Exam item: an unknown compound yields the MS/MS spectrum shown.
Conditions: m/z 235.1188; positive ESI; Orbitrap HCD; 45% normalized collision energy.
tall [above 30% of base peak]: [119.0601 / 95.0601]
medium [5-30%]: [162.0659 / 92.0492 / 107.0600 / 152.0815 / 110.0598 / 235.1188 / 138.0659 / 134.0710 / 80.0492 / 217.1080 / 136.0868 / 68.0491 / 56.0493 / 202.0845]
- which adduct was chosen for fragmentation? [M+H]+
- Neutral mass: 234.1117
- Precursor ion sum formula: C11H15N4O2+
- Write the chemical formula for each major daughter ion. 107.0600 C6H7N2+, 95.0601 C5H7N2+, 80.0492 C5H6N+
- Formula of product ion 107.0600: C6H7N2+
- Interpret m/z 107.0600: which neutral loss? C5H8N2O2
- Proposed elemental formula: C11H14N4O2
- How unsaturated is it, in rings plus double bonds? 7
- Which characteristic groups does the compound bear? carboxylic acid, imidazole, pyrazole
- Please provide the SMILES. CCc1nccn1-c1c(C(=O)O)c(C)nn1C
